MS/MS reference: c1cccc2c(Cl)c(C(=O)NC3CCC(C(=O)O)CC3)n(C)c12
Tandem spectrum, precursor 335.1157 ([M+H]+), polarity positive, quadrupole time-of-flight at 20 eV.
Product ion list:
INTENSE [>30%]: m/z 192.022,209.048,335.116
MODERATE [5-30%]: m/z 166.043,289.111
FAINT [<5%]: m/z 81.071,109.065,317.104
Ion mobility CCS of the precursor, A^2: 180.0
